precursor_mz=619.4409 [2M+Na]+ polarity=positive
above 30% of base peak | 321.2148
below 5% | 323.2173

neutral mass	298.2256
formula	C16H30N2O3
instrument	Bruker timsTOF Pro 2
collision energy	20/40/60 eV combined
ccs	252.1
